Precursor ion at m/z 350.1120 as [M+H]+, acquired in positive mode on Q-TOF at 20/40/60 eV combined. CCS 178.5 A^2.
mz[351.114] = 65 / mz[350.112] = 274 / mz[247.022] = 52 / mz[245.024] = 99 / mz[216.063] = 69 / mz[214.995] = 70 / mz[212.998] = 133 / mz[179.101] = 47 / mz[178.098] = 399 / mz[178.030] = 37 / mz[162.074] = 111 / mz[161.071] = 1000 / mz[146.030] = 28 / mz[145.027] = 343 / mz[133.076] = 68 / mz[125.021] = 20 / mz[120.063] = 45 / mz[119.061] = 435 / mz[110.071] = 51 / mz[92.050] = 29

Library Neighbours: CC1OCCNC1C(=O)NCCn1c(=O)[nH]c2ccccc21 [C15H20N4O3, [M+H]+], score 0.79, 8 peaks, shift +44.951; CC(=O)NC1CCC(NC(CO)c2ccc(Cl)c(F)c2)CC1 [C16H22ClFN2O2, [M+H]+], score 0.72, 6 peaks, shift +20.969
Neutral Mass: 349.1038
Candidate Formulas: C12H12FN9O3 (0.0 ppm), C17H14F3N3O2 (+2.6 ppm), C9H19ClF3N7S (-4.6 ppm); 87 CHNOPSFCl formulas within 10 ppm
Formula: C17H14F3N3O2
Precursor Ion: C17H15F3N3O2+
Groups: amide, benzene ring, imidazole, aryl fluoride
Smiles: O=C(Cc1cc(F)c(F)cc1F)NCCn1c(=O)[nH]c2ccccc21
